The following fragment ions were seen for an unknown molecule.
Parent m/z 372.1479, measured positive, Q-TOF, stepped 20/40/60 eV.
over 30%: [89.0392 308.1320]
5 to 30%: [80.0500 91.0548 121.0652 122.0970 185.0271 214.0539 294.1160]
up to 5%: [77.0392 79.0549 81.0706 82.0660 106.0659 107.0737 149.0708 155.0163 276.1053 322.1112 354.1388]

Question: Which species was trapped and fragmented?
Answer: [M+H]+
Question: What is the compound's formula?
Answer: C17H25NO6S
Question: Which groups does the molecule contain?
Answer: carboxylic acid; alcohol; methoxy; sulfonamide; benzene ring; piperidine
Question: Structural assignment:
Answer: COCc1cccc(S(=O)(=O)N2CCC(O)(C(C)(C)C(=O)O)CC2)c1
